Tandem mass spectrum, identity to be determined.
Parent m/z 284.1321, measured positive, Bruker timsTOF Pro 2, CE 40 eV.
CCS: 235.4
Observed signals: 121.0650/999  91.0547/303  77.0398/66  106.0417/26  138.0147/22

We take [M+H]+, so the intact neutral weighs 284.1321 - 1.0073 = 283.1248 Da.
The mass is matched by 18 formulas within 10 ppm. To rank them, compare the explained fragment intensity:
C12H15F2N5O +1.3 ppm, 100%
C14H21NO3S +2.2 ppm, 100%
C14H19ClFN3 -1.2 ppm, 98%
C15H14FN5 +5.3 ppm, 98%
C12H18FN5S -6.6 ppm, 98%
In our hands C14H21NO3S and C12H15F2N5O covered the product ions equally; we went with C14H21NO3S (+2.2 ppm, RDBE 5).
Fragment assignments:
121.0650 C8H9O+, loss of C6H13NO2S
91.0547 C7H7+, loss of C7H15NO3S; benzyl/tropylium
77.0398 C6H5+, loss of C8H17NO3S; phenyl
Candidate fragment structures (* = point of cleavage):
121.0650 *Cc1cccc(OC)c1
91.0547 *Cc1cccc(*)c1
77.0398 *c1cccc(*)c1
Structure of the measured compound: 2-[(3-methoxyphenyl)methanesulfinyl]-N-propylpropanamide, C14H21NO3S, CCCNC(=O)C(C)S(=O)Cc1cccc(OC)c1.
Record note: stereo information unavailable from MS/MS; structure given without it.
